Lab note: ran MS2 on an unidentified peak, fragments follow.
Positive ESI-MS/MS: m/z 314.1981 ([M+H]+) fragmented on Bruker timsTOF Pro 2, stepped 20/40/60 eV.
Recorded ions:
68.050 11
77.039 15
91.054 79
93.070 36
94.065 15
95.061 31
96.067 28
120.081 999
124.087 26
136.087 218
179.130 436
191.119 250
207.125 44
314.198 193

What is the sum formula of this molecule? C17H23N5O. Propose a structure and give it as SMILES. Cc1ccc(NC(=O)CN(C)Cc2nc(C3CC3)nn2C)cc1. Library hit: 2-{[(3-cyclopropyl-1-methyl-1H-1,2,4-triazol-5-yl)methyl](methyl)amino}-N-(4-methylphenyl)acetamide.
